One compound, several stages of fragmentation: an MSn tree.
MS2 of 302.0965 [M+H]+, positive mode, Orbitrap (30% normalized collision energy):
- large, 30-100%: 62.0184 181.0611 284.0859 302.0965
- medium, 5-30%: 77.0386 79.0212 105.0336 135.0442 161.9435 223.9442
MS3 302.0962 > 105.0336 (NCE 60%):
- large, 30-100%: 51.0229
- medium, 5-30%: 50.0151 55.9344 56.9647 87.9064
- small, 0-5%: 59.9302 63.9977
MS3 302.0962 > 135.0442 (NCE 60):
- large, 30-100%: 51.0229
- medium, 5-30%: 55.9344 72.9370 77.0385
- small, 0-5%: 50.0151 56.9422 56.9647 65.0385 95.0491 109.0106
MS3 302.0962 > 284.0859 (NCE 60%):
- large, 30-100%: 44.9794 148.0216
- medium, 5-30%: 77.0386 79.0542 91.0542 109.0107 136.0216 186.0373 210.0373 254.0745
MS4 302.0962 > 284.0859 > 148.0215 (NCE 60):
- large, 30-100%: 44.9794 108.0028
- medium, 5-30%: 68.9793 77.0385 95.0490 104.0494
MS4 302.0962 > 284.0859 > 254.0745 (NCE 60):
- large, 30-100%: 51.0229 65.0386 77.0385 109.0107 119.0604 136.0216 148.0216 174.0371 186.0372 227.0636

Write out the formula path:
C15H16N3O2S+ -(C8H11N3OS)-> C7H5O+
C15H16N3O2S+ -(H2O)-> C15H14N3OS+ -(C7H8N2O)-> C8H6NS+
C15H16N3O2S+ -(H2O)-> C15H14N3OS+ -(CH2O)-> C14H12N3S+
{"formula": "C15H15N3O2S", "smiles": "CSc1ccccc1NC(=O)c1cc2c(nn1)CCOC2"}
